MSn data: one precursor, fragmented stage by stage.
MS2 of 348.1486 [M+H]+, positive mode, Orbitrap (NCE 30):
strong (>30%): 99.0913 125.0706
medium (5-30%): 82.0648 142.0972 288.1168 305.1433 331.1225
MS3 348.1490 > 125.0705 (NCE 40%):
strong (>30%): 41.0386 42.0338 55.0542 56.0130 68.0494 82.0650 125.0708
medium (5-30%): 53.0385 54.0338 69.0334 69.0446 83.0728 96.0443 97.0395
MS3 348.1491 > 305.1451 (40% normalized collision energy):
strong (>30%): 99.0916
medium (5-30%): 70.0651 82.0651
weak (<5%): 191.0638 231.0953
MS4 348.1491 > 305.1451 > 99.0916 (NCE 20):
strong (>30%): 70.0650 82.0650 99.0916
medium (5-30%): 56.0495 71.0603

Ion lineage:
C16H22N5O2S+ -(C10H13N3OS)-> C6H9N2O+
C16H22N5O2S+ -(CHNO)-> C15H21N4OS+ -(C10H10N2OS)-> C5H11N2+
What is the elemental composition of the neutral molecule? C16H21N5O2S
Q: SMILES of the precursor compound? N#Cc1c(NC(=O)CN2CCC(NC(N)=O)C2)sc2c1CCCC2
